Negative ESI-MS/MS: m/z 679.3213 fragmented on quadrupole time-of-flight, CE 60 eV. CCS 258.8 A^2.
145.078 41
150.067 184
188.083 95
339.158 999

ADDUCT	[2M-H]-
FORMULA	C17H20N6O2
SMILES	c1(N(C)C)cc(C#N)cc(C(=O)N2CCCCC2c2nc(=O)[nH][nH]2)c1
